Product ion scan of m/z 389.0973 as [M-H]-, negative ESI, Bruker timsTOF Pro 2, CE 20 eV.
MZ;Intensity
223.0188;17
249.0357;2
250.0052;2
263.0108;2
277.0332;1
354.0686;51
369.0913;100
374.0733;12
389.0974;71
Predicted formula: C19H19FN2O4S. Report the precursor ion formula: C19H18FN2O4S-. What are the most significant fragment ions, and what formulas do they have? 374.0733 C18H15FN2O4S-, 369.0913 C19H17N2O4S-, 354.0686 C18H14N2O4S-. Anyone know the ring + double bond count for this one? 11. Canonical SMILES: COc1cc(Cc2noc(C(F)Cc3ccccc3)n2)ccc1S(C)(=O)=O.
